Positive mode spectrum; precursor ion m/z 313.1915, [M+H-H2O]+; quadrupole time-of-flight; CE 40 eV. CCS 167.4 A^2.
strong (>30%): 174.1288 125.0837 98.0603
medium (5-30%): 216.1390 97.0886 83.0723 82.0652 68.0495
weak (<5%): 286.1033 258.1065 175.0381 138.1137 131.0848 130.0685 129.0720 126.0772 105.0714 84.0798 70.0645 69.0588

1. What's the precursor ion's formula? C19H25N2O2+
2. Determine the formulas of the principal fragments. 174.1288 C12H16N+; 125.0837 C7H11NO+; 98.0603 C5H8NO+
3. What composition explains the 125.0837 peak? C7H11NO+
4. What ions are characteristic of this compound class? 84.0798 = tetrahydropyridinium (piperidine type)
5. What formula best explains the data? C19H26N2O3
6. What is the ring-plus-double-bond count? 8
7. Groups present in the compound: amide, lactam, alcohol, benzene ring, piperidine
8. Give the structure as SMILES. O=C1CCCC(CC(=O)N2CCC(c3ccccc3CO)CC2)N1
